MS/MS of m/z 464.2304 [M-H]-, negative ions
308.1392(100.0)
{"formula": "C25H31N5O4", "precursor_ion": "C25H30N5O4-", "fragments": "308.1392 C18H18N3O2-", "smiles": "O=C(NCCN1CCOCC1)Nc1ccc(C(=O)C=Cc2cccc(N3CCOCC3)n2)cc1", "instrument": "Orbitrap ID-X", "collision_energy": "NCE 30%"}
